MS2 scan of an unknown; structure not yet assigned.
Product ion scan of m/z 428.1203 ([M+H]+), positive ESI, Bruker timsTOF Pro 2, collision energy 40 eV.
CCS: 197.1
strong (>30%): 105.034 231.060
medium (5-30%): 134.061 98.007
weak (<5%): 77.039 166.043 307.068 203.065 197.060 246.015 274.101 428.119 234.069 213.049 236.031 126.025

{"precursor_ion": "C22H23ClN3O2S+", "fragments": "134.061 C8H8NO+; 105.034 C7H5O+; 98.007 C4H4NS+; 77.039 C6H5+", "formula": "C22H22ClN3O2S", "groups": "amide, tertiary amine, benzene ring, morpholine, thiazole, aryl chloride", "smiles": "O=C(NCc1nc(CN2CCOC(c3cccc(Cl)c3)C2)cs1)c1ccccc1"}
